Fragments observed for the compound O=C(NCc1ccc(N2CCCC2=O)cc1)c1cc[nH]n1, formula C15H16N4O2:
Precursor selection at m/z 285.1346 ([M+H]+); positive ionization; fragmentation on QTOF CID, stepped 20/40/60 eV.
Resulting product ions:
abundant (>30%):
174.092 [C11H12NO+]
less abundant (5-30%):
106.066 [C7H8N+] 131.086 [C10H11+] 162.092 [C10H12NO+]
low abundance (<5%):
95.024 [C4H3N2O+] 118.065 [C8H8N+] 119.074 [C8H9N+] 146.097 [C10H12N+]
